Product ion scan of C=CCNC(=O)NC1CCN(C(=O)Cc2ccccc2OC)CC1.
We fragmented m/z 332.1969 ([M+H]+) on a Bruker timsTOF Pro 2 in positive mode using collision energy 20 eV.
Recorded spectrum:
(84.0812,18) = C5H10N+
(101.1079,31) = C5H13N2+
(121.0648,20) = C8H9O+
(127.0874,30) = C6H11N2O+
(184.1451,40) = C9H18N3O+
(249.1609,96) = C14H21N2O2+
(275.1391,100) = C15H19N2O3+
(332.1969,86) = C18H26N3O3+
CCS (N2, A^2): 181.4
